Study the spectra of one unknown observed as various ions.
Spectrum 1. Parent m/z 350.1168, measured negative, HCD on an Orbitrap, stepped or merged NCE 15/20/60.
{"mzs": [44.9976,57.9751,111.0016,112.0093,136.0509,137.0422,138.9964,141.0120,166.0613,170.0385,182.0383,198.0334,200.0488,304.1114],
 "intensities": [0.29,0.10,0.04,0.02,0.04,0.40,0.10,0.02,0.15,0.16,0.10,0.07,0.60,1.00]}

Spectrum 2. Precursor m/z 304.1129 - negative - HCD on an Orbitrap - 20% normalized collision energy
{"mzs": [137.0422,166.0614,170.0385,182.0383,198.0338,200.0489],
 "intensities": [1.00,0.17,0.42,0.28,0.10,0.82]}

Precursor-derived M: 305.1186 from 350.1168 as [M+HCOO]-; 305.1202 from 304.1129 as [M-H]-.
Q: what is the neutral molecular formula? C15H19N3O2S
Major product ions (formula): from the [M-H]- precursor, 198.0338 C7H8N3O2S-; 170.0385 C6H8N3OS-; 166.0614 C7H8N3O2-
Assigned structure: CNC(=O)Cn1c(CO)cnc1SCc1ccccc1C
